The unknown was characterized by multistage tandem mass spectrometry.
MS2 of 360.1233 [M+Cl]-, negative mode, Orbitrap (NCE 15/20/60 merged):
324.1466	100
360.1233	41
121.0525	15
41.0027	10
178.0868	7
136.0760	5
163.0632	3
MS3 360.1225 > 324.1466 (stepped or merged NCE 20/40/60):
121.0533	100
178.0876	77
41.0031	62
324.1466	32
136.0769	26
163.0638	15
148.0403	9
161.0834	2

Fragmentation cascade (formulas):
C17H19ClN5O2- -(ClH)-> C17H18N5O2-
formula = C17H19N5O2
smiles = COc1ccc(NC(=O)CCNc2cnc3cnccn23)c(C)c1
name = 3-({IMIDAZO[1,2-A]PYRAZIN-3-YL}AMINO)-N-(4-METHOXY-2-METHYLPHENYL)PROPANAMIDE
